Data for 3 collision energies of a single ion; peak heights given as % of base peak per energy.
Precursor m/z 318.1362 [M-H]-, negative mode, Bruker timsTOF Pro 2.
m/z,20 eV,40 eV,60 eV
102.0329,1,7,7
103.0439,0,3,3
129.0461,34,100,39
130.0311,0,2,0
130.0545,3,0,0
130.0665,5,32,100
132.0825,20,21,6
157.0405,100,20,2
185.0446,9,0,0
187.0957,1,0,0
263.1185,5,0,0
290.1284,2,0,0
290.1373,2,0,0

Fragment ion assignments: 132.0825 C9H10N-; 130.0665 C9H8N-
Formula: C18H17N5O
What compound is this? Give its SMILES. Cc1cccc2c1N(C(=O)Cc1ccc(-n3cnnn3)cc1)CC2
Which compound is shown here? 1-(7-methyl-2,3-dihydro-1H-indol-1-yl)-2-[4-(1H-1,2,3,4-tetrazol-1-yl)phenyl]ethan-1-one
